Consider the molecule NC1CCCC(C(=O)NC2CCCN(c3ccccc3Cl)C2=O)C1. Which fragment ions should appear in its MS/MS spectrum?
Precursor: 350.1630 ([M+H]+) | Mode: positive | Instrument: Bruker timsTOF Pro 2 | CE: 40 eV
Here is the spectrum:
70.065 : 31 C4H8N+ / 81.070 : 21 C6H9+ / 126.092 : 21 C7H12NO+ / 180.058 : 100 C10H11ClN+ / 207.069 : 23 C11H12ClN2+ / 225.080 : 30 C11H14ClN2O+
CCS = 180.5
